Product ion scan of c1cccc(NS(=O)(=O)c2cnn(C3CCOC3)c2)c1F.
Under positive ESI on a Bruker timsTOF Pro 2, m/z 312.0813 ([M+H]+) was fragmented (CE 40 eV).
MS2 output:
TALL (above 30% of base peak) at m/z 111.0482.
MEDIUM (5-30%) at m/z 83.0305; 110.0398; 125.0592; 131.0686; 136.0582; 138.0795; 242.0392.
SHORT (below 5%) at m/z 109.0445; 110.0464; 171.0225; 182.0062.
Collision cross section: 167.0
